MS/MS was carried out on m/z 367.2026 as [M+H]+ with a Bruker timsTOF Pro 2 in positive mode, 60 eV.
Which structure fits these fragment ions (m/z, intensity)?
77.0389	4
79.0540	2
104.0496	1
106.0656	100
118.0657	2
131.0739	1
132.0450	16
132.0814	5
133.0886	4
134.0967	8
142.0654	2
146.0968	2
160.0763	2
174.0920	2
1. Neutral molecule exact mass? 366.1943
2. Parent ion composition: C22H27N2O3+
3. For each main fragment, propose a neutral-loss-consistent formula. 134.0967 C9H12N+; 132.0814 C9H10N+; 132.0450 C8H6NO+; 106.0656 C7H8N+; 77.0389 C6H5+
4. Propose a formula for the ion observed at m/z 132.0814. C9H10N+
5. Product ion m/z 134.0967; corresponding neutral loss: C13H15NO3
6. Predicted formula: C22H26N2O3
7. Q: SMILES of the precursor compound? N(C(=O)CC(C)OC)c1ccc(CC(=O)N2CCCc3ccccc32)cc1
